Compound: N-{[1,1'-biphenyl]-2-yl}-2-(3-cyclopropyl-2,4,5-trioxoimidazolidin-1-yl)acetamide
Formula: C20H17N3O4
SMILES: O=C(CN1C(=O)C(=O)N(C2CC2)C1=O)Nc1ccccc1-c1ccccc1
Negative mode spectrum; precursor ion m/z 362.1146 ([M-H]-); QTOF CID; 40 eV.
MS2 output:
strong (>30%): 153.0308 [C6H5N2O3-] 167.0467 [C7H7N2O3-] 251.0827 [C15H11N2O2-]
medium (5-30%): 84.0100 [C3H2NO2-] 139.0518 [C6H7N2O2-] 168.0814 [C12H10N-]
weak (<5%): 111.0554 [C5H7N2O-] 193.0258 [C8H5N2O4-]
CCS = 178.3
